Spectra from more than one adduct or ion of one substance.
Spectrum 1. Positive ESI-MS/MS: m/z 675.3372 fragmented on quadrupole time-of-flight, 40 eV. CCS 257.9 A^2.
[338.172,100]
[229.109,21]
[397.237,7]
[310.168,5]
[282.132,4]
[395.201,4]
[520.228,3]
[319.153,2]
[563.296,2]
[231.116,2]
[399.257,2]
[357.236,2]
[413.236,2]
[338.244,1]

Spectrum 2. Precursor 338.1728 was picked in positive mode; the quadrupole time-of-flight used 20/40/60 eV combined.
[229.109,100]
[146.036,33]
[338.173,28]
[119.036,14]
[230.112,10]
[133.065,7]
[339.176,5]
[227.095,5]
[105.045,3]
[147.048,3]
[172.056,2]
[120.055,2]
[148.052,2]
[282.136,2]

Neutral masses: 337.1650 from 675.3372 as [2M+H]+; 337.1655 from 338.1728 as [M+H]+.
FORMULA: C17H19N7O
FRAGMENTS: from the [2M+H]+ precursor, 338.172 C17H20N7O+, 229.109 C12H13N4O+
SMILES: O=C(c1ccc2nncn2c1)N1CCCC1Cn1cc(C2CC2)nn1
NAME: 4-cyclopropyl-1-{[(2S)-1-{[1,2,4]triazolo[4,3-a]pyridine-6-carbonyl}pyrrolidin-2-yl]methyl}-1H-1,2,3-triazole
